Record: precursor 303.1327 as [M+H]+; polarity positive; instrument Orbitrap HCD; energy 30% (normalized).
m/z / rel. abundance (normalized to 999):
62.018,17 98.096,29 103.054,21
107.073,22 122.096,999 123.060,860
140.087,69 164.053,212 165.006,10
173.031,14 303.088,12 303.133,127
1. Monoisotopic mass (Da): 302.1253
2. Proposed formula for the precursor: C17H20FN2S+
3. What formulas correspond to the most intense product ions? 164.053 C9H10NS+; 123.060 C8H8F+; 122.096 C8H12N+
4. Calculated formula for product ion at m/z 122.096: C8H12N+
5. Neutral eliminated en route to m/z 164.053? C8H10FN
6. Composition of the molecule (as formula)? C17H19FN2S
7. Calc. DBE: 9
8. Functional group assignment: aniline nitrogen; benzene ring; aryl fluoride
9. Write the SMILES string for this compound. C(=S)(NCCc1ccc(F)cc1)Nc1cc(C)ccc1C
